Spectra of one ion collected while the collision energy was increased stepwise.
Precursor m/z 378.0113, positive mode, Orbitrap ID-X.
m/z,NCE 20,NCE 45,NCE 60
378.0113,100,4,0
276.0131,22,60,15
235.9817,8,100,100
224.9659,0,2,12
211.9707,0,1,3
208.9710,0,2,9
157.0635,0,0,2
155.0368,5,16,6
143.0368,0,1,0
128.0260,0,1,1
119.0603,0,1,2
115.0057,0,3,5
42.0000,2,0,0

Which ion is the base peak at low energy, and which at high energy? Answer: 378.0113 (C15H14BrClN5+) and 235.9817 (C9H7BrN3+), respectively.
Question: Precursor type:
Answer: [M+H]+
Question: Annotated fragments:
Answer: 276.0131 C12H11BrN3+; 235.9817 C9H7BrN3+; 155.0368 C7H8ClN2+
Question: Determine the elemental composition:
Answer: C15H13BrClN5
Question: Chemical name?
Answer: 6-bromo-2-{3-[(4-chloro-1H-pyrazol-1-yl)methyl]azetidin-1-yl}quinazoline
Question: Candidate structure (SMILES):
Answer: Clc1cnn(CC2CN(c3ncc4cc(Br)ccc4n3)C2)c1
